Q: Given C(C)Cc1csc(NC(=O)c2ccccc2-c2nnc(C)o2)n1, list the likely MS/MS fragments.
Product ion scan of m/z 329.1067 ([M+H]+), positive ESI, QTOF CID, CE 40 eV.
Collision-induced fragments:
90.0348 (12%) = C6H4N+
105.0343 (18%) = C7H5O+
130.0297 (35%) = C8H4NO+
144.0452 (2%) = C9H6NO+
146.0246 (13%)
147.0557 (2%) = C8H7N2O+
160.0404 (10%)
187.0512 (100%) = C10H7N2O2+
CCS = 175.8
